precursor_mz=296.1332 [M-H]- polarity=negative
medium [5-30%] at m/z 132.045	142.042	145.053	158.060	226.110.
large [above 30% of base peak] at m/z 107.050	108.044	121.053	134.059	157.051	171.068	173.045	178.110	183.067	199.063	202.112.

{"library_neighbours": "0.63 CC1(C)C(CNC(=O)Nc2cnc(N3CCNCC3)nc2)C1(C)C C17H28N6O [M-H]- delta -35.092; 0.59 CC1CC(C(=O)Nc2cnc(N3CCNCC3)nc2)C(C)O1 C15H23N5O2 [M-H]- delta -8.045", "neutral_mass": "297.1401", "formula": "C13H17F2N5O", "fragments": "199.063 C10H7N4O-; 183.067 C10H7N4-; 178.110 C8H12N5-; 171.068 C9H7N4-; 157.051 C8H5N4-", "rdbe": "7", "smiles": "O=C(Nc1cnc(N2CCNCC2)nc1)C1CC(F)(F)C1", "instrument": "Bruker timsTOF Pro 2", "collision_energy": "60 eV", "ccs": "174.6"}
